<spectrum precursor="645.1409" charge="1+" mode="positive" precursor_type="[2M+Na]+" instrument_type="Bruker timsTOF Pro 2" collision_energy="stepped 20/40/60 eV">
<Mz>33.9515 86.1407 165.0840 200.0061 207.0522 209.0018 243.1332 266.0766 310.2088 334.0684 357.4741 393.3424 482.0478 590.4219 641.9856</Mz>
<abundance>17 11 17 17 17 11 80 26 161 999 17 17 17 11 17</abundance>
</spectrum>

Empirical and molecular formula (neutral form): C15H12F3NO3
Report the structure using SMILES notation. O=C(O)C1(C(=O)NCC#Cc2ccc(C(F)(F)F)cc2)CC1
